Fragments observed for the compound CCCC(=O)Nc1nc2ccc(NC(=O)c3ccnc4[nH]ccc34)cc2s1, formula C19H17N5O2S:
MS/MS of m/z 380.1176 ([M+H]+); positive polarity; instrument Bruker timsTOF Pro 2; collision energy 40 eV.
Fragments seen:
peaks = [
    (310.076,100),
    (145.040,22),
    (117.045,9),
    (118.053,7),
    (167.028,4),
    (165.036,4),
    (119.060,3),
    (362.108,2)
]
